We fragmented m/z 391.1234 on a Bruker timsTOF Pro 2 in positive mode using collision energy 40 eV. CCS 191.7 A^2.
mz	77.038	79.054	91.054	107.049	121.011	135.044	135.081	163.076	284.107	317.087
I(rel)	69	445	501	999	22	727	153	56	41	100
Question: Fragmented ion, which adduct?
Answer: [M+H]+
Question: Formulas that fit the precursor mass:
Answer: C21H18N4O2S (+2.8 ppm), C14H28Cl2N2O4S (+3.7 ppm), C14H27FO7S2 (-5.4 ppm), C11H24FN4O6PS (+5.9 ppm), C17H14N10S (+9.6 ppm); 156 CHNOPSFCl formulas within 10 ppm
Question: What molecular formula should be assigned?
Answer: C21H18N4O2S
Question: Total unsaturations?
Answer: 15
Question: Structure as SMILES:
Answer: CCOC(=O)C(Sc1ncnc2c1cnn2-c1ccccc1)c1ccccc1
Question: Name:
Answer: ethyl 2-phenyl-2-({1-phenyl-1H-pyrazolo[3,4-d]pyrimidin-4-yl}sulfanyl)acetate
